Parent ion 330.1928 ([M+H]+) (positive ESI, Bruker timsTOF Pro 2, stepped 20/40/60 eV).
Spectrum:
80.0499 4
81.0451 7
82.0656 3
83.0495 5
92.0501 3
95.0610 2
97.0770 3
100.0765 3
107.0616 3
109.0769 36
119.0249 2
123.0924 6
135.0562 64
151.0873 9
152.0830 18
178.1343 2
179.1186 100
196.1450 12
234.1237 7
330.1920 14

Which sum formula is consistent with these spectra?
C17H23N5O2
SMILES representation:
c1ncc(NC(=O)NC2CCCOC2c2cnn(CC)c2)cc1C
Compound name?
3-[(2R,3S)-2-(1-ethyl-1H-pyrazol-4-yl)oxan-3-yl]-1-(5-methylpyridin-3-yl)urea
